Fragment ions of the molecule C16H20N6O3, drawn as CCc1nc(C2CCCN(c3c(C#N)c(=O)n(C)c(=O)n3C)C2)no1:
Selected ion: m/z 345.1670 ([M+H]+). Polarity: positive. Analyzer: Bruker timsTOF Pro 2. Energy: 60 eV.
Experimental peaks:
| peak_mz | relative abundance | Ion |
| :-: | :-: | :-: |
| 79.030 | 0.18 | C4H3N2+ |
| 80.050 | 0.13 | C5H6N+ |
| 81.045 | 0.15 | C4H5N2+ |
| 82.029 | 1.00 | C4H4NO+ |
| 95.060 | 0.21 | C5H7N2+ |
| 96.045 | 0.08 | C5H6NO+ |
| 96.056 | 0.09 |  |
| 107.024 | 0.61 | C5H3N2O+ |
| 107.060 | 0.09 | C6H7N2+ |
| 109.040 | 0.15 | C5H5N2O+ |
| 111.056 | 0.09 | C5H7N2O+ |
| 119.061 | 0.09 | C7H7N2+ |
| 120.056 | 0.08 | C6H6N3+ |
| 124.087 | 0.10 | C6H10N3+ |
| 134.071 | 0.09 | C7H8N3+ |
| 148.051 | 0.11 | C7H6N3O+ |
| 148.086 | 0.09 | C8H10N3+ |
| 176.082 | 0.08 | C9H10N3O+ |
| 181.072 | 0.22 | C7H9N4O2+ |
| 187.062 | 0.10 | C9H7N4O+ |
CCS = 175.1
